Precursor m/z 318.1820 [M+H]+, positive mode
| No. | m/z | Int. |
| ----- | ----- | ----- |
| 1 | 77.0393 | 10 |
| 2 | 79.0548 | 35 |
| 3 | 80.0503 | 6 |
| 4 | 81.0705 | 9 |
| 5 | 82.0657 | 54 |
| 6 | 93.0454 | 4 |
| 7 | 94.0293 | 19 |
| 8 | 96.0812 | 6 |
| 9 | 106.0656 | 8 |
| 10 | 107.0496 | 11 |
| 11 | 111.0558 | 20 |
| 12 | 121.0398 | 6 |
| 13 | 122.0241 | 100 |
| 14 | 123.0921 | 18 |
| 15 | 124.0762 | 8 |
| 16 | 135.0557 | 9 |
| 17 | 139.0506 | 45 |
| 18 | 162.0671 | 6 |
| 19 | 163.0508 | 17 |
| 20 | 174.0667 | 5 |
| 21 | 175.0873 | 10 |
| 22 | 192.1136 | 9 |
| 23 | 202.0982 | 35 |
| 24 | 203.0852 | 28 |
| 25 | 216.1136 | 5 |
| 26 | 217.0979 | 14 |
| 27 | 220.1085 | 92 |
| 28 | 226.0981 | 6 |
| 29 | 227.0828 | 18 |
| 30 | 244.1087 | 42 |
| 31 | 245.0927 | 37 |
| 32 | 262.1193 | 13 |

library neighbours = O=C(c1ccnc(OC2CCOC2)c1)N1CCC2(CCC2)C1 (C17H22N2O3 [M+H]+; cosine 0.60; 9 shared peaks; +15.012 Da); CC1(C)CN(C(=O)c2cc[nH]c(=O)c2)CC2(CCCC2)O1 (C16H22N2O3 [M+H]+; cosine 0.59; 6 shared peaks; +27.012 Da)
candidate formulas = C17H23N3O3 (+2.5 ppm), C11H24N7O2P (+5.7 ppm), C12H21F2N7O (-9.0 ppm); 22 CHNOPSFCl formulas within 10 ppm
formula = C17H23N3O3
fragments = 245.0927 C13H13N2O3+; 244.1087 C13H14N3O2+; 220.1085 C11H14N3O2+; 202.0982 C11H12N3O+; 139.0506 C6H7N2O2+; 122.0241 C6H4NO2+; 82.0657 C5H8N+; 79.0548 C6H7+
smiles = CCC(C)Oc1cc(C(=O)N2C3CCC2CC(=O)NC3)ccn1
instrument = Bruker timsTOF Pro 2
collision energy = 40 eV
ccs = 175.8
